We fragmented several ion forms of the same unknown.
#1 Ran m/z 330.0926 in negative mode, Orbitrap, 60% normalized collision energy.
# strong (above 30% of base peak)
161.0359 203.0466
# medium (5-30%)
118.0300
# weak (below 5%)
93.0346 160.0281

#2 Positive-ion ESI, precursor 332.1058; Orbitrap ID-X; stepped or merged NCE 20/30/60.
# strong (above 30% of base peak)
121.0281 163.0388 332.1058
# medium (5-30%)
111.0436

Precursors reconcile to 331.0999 from 330.0926 as [M-H]-; 331.0985 from 332.1058 as [M+H]+.
{"formula": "C16H17N3O3S", "fragments": "from the [M-H]- precursor, 118.0300 C7H4NO-, 93.0346 C6H5O-", "smiles": "C(C)(=O)Oc1cccc(C(=O)Nc2nnc(C3CCCC3)s2)c1"}
